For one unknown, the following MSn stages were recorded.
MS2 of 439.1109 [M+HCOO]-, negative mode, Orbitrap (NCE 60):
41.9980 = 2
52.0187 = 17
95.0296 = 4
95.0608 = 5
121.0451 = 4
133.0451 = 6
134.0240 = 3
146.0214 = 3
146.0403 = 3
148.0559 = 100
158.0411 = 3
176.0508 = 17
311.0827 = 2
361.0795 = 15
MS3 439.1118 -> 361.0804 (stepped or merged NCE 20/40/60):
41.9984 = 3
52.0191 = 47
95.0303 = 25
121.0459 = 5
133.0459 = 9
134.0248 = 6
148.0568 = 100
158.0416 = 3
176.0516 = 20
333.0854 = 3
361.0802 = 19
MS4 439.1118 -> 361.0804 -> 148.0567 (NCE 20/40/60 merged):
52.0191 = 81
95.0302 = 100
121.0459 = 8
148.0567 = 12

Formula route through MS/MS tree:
C20H18F3N2O6- -(C2H6O3)-> C18H12F3N2O3- -(C9H5F2NO3)-> C9H7FN-
Elemental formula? C19H17F3N2O4
Canonical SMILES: COC(=O)N1CCc2ccc(F)cc2C1C(=O)Nc1cccc(OC(F)F)c1
